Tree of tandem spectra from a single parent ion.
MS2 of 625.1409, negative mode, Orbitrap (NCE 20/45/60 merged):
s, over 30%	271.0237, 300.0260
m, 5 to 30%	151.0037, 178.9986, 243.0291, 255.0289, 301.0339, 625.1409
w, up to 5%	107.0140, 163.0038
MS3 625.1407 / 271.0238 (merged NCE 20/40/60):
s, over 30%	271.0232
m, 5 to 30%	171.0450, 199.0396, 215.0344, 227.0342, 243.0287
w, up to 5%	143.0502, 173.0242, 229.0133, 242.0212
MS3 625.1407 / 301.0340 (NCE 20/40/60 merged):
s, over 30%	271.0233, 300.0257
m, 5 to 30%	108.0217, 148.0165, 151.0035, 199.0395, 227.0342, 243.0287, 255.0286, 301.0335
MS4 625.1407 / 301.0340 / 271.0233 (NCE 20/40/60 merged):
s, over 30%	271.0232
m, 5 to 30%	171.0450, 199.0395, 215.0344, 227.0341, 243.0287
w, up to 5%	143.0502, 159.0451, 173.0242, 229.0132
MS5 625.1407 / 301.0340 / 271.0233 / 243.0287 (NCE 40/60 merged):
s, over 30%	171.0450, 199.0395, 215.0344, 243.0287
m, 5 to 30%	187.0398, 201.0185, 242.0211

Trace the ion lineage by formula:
C27H29O17-, minus C13H22O11 gives C14H7O6-
C27H29O17-, minus C12H20O10 gives C15H9O7-, minus CH2O gives C14H7O6-, minus CO gives C13H7O5-
1. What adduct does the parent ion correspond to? [M-H]-
2. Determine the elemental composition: C27H30O17
3. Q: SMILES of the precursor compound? O=c1c(OC2OC(CO)C(OC3OC(CO)C(O)C(O)C3O)C(O)C2O)c(-c2ccc(O)c(O)c2)oc2cc(O)cc(O)c12
